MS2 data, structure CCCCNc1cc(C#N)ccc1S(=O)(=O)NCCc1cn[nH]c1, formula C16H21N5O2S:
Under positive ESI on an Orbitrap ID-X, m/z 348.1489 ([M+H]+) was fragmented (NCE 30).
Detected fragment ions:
strong (>30%): 95.060 112.087 177.012
medium (5-30%): 43.054 131.060 149.017 165.012 201.048 219.059
weak (<5%): 41.039 71.049 202.056
